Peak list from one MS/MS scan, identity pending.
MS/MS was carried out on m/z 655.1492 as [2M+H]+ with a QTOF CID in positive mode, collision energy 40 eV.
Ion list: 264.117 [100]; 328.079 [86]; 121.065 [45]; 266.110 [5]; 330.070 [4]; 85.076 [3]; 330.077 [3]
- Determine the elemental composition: C13H17N3O3S2
- Best-matching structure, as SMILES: CCCNc1nnc(S(=O)(=O)Cc2cccc(OC)c2)s1
